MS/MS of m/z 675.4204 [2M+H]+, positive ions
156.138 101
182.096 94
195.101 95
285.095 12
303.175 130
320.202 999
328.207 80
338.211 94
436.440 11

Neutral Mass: 337.2053
Formula: C19H28FNO3
Smiles: CC(CC(=O)NCC(C)(C)C1(O)CCOCC1)c1ccc(F)cc1
Instrument: Bruker timsTOF Pro 2
Collision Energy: 40 eV
Ccs: 261.7
